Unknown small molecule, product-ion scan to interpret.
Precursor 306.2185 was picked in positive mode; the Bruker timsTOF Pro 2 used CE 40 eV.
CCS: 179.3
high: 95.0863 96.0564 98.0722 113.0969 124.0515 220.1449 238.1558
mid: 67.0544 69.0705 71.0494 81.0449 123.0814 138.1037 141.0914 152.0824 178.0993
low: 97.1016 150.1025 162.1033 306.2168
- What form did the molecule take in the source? [M+H]+
- Give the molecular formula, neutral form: C17H27N3O2
- Structure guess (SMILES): CCC1OCCCC1C(=O)Nc1cnn(C2CCCC2)c1C
- Name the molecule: N-(1-cyclopentyl-5-methyl-1H-pyrazol-4-yl)-2-ethyloxane-3-carboxamide
